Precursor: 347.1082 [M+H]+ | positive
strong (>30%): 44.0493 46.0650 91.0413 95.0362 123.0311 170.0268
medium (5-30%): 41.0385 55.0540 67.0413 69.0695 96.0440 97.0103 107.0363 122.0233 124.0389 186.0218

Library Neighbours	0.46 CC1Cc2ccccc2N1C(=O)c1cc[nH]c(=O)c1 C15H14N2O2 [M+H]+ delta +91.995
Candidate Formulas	C13H24ClFO5S (-2.2 ppm), C10H18F3N4O4P (-2.5 ppm), C18H14N6S (+2.5 ppm), C14H22N2O4S2 (-3.4 ppm), C13H22Cl2F2N2O2 (-5.0 ppm); 48 CHNOPSFCl formulas within 5 ppm
Formula	C14H22N2O4S2
Smiles	CN(C)S(=O)(=O)c1cc(S(C)(=O)=O)ccc1NCC1CCC1
Instrument	Orbitrap ID-X
Collision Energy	NCE 60%
